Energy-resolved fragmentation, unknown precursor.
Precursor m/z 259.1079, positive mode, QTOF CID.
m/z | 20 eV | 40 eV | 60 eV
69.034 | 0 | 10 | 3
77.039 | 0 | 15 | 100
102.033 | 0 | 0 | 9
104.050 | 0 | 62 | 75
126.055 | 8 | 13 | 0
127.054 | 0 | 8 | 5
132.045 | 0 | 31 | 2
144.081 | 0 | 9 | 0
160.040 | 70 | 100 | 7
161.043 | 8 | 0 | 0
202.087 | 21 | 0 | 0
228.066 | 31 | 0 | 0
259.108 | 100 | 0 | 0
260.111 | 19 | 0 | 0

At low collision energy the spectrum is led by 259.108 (C14H15N2O3+); at high energy, 77.039 (C6H5+) takes over.
1. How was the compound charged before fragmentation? [M+H-H2O]+
2. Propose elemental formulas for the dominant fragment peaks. 228.066 C13H10NO3+, 202.087 C12H12NO2+, 160.040 C9H6NO2+, 132.045 C8H6NO+, 126.055 C6H8NO2+, 104.050 C7H6N+, 77.039 C6H5+
3. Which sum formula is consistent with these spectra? C14H16N2O4
4. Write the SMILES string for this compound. C(=O)(NC)C1(C(=O)Nc2cc(C(=O)O)ccc2C)CC1
